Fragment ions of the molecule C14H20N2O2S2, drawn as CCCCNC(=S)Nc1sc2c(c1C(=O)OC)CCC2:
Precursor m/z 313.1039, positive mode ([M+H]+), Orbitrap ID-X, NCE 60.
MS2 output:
strong (>30%): 166.0321 [C8H8NOS+]
medium (5-30%): 104.0493 138.0370 [C7H8NS+] 57.0698 [C4H9+] 207.9886 [C9H6NOS2+]
weak (<5%): 191.0273 111.0261 [C6H7S+]
